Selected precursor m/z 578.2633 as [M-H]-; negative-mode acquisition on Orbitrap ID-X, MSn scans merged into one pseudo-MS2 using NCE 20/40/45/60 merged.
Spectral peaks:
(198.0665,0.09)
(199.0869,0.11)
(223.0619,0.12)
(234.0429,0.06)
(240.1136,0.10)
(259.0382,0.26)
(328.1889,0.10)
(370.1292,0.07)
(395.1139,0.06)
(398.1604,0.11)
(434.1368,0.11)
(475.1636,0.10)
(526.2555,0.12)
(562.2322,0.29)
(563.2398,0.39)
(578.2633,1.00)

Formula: C30H38ClN7O3
Smiles: CNC(=O)c1ccccc1Nc1nc(Nc2ccc3c(c2OC)CCCC(N2CCN(CCO)CC2)C3)ncc1Cl
